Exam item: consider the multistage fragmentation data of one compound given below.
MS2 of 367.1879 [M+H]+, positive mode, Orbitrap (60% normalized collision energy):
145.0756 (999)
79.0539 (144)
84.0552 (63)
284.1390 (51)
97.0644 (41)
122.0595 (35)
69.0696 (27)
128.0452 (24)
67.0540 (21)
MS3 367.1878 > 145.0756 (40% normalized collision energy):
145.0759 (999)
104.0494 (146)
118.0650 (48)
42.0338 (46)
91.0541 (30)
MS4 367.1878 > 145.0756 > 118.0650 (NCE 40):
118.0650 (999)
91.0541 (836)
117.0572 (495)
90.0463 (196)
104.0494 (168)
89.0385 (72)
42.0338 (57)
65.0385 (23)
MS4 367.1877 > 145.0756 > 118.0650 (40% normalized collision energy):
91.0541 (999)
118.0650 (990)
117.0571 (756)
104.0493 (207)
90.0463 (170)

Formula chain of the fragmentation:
C19H23N6O2+ -(C10H14N4O2)-> C9H9N2+ -(CHN)-> C8H8N+
C19H23N6O2+ -(C10H14N4O2)-> C9H9N2+ -(CHN)-> C8H8N+
{"formula": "C19H22N6O2", "smiles": "Cn1ncnc1C(=O)NC1CC(Cn2ccnc2-c2ccccc2)CC1O"}
